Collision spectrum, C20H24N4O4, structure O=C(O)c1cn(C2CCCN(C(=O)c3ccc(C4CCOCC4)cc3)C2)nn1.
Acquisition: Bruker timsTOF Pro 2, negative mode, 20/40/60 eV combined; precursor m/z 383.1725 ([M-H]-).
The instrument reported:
{"peakList": [[94.067, 4], [214.099, 5], [218.123, 5], [228.100, 19], [228.104, 9], [240.138, 7], [241.145, 7], [270.150, 7], [283.143, 4], [283.149, 4], [309.157, 5], [311.169, 7], [311.177, 15], [311.193, 5], [339.183, 100]]}
